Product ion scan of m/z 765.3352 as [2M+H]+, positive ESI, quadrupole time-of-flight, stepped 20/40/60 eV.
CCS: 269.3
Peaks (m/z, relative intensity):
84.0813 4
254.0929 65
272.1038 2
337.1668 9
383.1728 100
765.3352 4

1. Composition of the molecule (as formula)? C20H22N4O4
2. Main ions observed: 337.1668 C19H21N4O2+; 254.0929 C14H12N3O2+; 84.0813 C5H10N+
3. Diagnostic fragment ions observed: 84.0813 = tetrahydropyridinium (piperidine type)
4. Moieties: carboxylic acid; amide; benzene ring; piperidine; pyrimidine
5. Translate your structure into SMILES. Cc1ncc(C(=O)Nc2cccc(C(=O)N3CCCCC3C(=O)O)c2)c(C)n1
